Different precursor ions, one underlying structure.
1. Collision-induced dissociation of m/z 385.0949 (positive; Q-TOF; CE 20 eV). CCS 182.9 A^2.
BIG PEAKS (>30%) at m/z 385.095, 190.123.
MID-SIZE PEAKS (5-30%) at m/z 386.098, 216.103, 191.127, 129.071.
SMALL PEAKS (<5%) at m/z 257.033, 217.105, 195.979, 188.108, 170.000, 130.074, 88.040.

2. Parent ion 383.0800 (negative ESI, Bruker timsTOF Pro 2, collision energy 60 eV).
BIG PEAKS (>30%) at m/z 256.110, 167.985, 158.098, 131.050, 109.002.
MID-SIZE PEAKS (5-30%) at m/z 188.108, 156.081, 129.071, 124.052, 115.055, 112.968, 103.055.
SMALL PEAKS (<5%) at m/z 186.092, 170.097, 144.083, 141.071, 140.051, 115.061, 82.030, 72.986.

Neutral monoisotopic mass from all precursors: 384.0876 from 385.0949 as [M+H]+, 384.0873 from 383.0800 as [M-H]-.
Which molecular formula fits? C16H15F3N4O2S
MS2 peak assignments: from the [M-H]- precursor, 188.108 C12H14NO-; 167.985 C3HF3N3S-; 158.098 C11H12N-; 131.050 C9H7O-; 115.055 C9H7-
What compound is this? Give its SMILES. O=C(Nc1nnc(C(F)(F)F)s1)N1CCOC2(CCc3ccccc32)C1
